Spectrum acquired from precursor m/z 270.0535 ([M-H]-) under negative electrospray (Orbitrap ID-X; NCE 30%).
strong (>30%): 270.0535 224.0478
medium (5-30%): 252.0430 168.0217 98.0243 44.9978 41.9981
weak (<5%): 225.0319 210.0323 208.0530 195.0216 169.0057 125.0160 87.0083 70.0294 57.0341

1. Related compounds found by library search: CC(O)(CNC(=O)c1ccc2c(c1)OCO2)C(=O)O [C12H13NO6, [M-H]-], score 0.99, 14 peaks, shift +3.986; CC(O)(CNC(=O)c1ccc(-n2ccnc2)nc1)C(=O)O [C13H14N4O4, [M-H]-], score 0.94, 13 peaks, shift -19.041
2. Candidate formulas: C10H16ClF2NOS (-0.5 ppm), C12H14ClNO4 (-1.3 ppm), C7H15Cl2N5O2 (+1.8 ppm), C11H14FN3S2 (-2.0 ppm); 16 CHNOPSFCl formulas within 5 ppm
3. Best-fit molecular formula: C12H14ClNO4
4. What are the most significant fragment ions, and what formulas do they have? 224.0478 C11H11ClNO2-, 168.0217 C8H7ClNO-, 98.0243 C4H4NO2-
5. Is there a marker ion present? 41.9981 = cyanate
6. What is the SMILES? Cc1ccc(C(=O)NCC(C)(O)C(=O)O)cc1Cl
